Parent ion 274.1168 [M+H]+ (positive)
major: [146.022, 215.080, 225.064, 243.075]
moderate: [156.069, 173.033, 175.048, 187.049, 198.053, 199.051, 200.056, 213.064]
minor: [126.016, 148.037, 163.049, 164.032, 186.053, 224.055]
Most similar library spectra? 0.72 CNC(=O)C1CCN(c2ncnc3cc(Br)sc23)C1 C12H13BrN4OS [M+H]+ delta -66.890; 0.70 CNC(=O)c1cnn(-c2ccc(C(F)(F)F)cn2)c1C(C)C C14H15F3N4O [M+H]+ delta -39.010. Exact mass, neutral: 273.1089. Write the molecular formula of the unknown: C12H14F3N3O. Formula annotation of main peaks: 243.075 C11H10F3N2O+; 225.064 C11H8F3N2+; 215.080 C10H10F3N2+; 213.064 C10H8F3N2+; 200.056 C9H7F3N2+; 198.053 C10H7F3N+; 175.048 C7H6F3N2+; 146.022 C6H3F3N+. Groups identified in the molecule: amide; pyridine; pyrrolidine; trifluoromethyl. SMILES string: c1cc(C(F)(F)F)cc(N2CCC(C(=O)NC)C2)n1. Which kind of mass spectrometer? Bruker timsTOF Pro 2. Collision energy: 40 eV. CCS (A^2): 156.9.
